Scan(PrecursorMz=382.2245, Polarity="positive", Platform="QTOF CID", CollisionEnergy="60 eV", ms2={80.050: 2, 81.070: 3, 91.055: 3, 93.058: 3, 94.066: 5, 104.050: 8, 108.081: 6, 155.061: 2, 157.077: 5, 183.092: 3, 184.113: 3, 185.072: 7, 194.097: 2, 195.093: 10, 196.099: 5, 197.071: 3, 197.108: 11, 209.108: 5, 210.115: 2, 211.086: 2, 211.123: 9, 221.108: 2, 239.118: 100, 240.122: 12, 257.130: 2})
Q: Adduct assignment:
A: [M+H]+
Q: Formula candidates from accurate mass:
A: C21H27N5O2 (+2.0 ppm), C18H31ClF3N3 (+3.6 ppm), C18H33F2NO3S (+6.0 ppm), C14H32N5O5P (+8.2 ppm), C13H28FN7O5 (+9.5 ppm); 36 CHNOPSFCl formulas within 10 ppm
Q: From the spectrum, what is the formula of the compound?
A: C21H27N5O2
Q: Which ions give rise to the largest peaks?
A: 239.118 C15H15N2O+; 197.108 C13H13N2+; 195.093 C13H11N2+
Q: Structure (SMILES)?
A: NC(=O)NC1CCN(C(=O)c2nc(-c3ccccc3)n3c2CCCCC3)CC1
Q: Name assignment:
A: (1-{3-phenyl-5H,6H,7H,8H,9H-imidazo[1,5-a]azepine-1-carbonyl}piperidin-4-yl)urea
